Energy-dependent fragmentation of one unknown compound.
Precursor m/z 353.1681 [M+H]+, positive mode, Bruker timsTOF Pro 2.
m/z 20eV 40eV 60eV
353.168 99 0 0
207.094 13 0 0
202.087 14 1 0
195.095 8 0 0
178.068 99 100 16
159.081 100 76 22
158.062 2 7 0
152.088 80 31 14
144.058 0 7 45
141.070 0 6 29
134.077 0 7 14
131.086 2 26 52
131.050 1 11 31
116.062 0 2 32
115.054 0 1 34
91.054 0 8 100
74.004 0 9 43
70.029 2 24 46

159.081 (C11H11O+) dominates at low energy and 91.054 (C7H7+) at high energy.
Q: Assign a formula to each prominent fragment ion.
207.094 C8H13F2N2O2+, 178.068 C7H10F2NO2+, 159.081 C11H11O+, 152.088 C6H12F2NO+, 144.058 C7H9FO2+, 141.070 C11H9+, 134.077 C6H10F2N+, 131.050 C9H7O+
What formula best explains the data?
C18H22F2N2O3
SMILES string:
Cc1oc2ccccc2c1CCNC(=O)N1CCOC(C)(C(F)F)C1
